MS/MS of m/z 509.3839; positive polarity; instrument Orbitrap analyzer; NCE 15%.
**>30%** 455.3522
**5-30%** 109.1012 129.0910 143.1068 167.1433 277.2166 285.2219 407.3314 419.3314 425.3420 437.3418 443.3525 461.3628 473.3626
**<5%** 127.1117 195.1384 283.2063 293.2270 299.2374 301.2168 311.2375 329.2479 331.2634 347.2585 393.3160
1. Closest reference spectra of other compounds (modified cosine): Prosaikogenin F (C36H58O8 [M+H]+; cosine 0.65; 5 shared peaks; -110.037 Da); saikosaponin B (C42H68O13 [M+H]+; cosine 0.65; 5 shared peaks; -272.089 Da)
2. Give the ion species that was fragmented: [M+H]+
3. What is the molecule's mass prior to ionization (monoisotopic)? 508.3764
4. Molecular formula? C30H52O6
5. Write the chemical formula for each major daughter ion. 473.3626 C30H49O4+, 455.3522 C30H47O3+, 437.3418 C30H45O2+, 285.2219 C20H29O+, 129.0910 C7H13O2+
6. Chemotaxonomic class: Lipids and lipid-like molecules > Prenol lipids > Triterpenoids
7. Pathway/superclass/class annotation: Terpenoids / Triterpenoids / Lanostane, Tirucallane and Euphane triterpenoids
8. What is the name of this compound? Fasciculol C
9. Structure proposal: C(CC(O)C(C)(C)O)C(CO)C1CCC2(C)C3=C(CC(O)C12C)C1(C)CC(O)C(O)C(C)(C)C1CC3
10. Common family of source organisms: Strophariaceae
